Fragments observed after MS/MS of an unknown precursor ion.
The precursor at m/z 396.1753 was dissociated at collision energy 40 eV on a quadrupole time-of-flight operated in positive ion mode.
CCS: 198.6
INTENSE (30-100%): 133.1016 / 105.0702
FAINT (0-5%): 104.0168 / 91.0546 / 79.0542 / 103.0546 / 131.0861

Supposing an [M+H]+ ion, M works out to 396.1753 - 1.0073 = 395.1680 Da.
Elemental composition C22H25N3O2S (+3.2 ppm, RDBE 12), picked from 101 formulas within 10 ppm.
With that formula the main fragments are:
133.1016 C10H13+, loss of C12H13N3O2S
105.0702 C8H9+, loss of C14H17N3O2S
104.0168 C3H6NOS+, loss of C19H20N2O
91.0546 C7H7+, loss of C15H19N3O2S; benzyl/tropylium
The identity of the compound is CCc1ccc(C(C)NC(=O)CSCc2nc(-c3ccccc3C)no2)cc1, formula C22H25N3O2S.
